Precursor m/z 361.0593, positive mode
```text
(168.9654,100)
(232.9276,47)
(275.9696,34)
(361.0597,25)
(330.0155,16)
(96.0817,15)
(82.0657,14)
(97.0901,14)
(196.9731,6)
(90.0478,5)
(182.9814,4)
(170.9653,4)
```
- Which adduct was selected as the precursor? [M+H]+
- Neutral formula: C14H21BrN2O2S
- What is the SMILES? CNCC1CCCN(S(=O)(=O)c2cccc(Br)c2C)C1
- MS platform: Bruker timsTOF Pro 2
- Energy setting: 40 eV
- CCS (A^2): 171.8
